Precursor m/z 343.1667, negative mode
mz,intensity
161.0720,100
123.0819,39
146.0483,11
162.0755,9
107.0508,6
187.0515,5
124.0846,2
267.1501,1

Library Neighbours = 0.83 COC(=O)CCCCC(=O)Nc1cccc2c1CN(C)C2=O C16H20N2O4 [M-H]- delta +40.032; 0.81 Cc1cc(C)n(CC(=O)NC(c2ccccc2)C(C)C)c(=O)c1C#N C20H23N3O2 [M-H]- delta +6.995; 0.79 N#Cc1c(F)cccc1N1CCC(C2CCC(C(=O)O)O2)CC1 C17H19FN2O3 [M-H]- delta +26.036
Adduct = [M-H]-
Formula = C19H24N2O4
Fragments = 187.0515 C10H7N2O2-; 161.0720 C9H9N2O-; 146.0483 C8H6N2O-; 123.0819 C8H11O-; 107.0508 C7H7O-
Groups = ester; amide; lactam; methoxy; benzene ring
Smiles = C1c2c(NC(=O)CC3(CC(=O)OC)CCCC3)cccc2C(=O)N1C
Instrument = Bruker timsTOF Pro 2
Collision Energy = 40 eV
Ccs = 187.7
